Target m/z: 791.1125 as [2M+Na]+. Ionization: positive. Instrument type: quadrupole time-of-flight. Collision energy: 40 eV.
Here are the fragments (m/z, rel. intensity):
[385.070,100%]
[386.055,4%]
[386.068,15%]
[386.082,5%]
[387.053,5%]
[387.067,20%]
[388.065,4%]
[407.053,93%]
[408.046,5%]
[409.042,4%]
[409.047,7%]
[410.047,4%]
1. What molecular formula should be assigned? C16H17FN2O4S2
2. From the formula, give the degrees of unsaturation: 9
